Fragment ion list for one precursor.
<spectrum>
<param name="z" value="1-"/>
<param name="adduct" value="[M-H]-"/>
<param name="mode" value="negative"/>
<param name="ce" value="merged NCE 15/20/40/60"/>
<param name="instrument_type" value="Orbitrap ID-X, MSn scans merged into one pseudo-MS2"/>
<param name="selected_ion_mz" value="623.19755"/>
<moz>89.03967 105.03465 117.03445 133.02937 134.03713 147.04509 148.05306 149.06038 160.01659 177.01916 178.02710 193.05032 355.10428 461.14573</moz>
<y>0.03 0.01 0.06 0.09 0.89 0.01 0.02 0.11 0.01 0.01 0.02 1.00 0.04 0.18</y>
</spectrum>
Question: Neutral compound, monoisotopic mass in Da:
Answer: 624.2054
Question: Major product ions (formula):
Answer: 461.14573 C23H25O10-; 193.05032 C10H9O4-; 134.03713 C8H6O2-
Question: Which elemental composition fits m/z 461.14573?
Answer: C23H25O10-
Question: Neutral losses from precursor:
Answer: C6H10O5 (an anhydrohexose) to 461.14573
Question: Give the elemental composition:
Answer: C29H36O15
Question: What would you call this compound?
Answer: Bletilloside A
Question: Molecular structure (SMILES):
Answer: COc1cc(C=CC(=O)OCc2ccc(OC3OC(CO)C(O)C(O)C3O)cc2)ccc1OC1OC(CO)C(O)C(O)C1O
